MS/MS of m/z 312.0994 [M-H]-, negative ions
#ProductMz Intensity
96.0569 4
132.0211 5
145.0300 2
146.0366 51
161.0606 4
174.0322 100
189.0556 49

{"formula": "C16H15N3O4", "fragments": "189.0556 C11H9O3-; 161.0606 C10H9O2-; 96.0569 C4H6N3-", "name": "2-(7-methoxy-2-oxo-2H-chromen-4-yl)-N-[(1H-pyrazol-3-yl)methyl]acetamide", "smiles": "COc1ccc2c(CC(=O)NCc3cc[nH]n3)cc(=O)oc2c1", "instrument": "Bruker timsTOF Pro 2", "collision_energy": "40 eV", "ccs": "177.8"}
